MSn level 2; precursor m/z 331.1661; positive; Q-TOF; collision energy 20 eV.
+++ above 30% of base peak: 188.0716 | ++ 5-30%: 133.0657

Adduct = [M+H]+
Formula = C18H22N2O4
Smiles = COc1ccc(-c2cnc(CNC3(C(=O)OC)CCCC3)o2)cc1
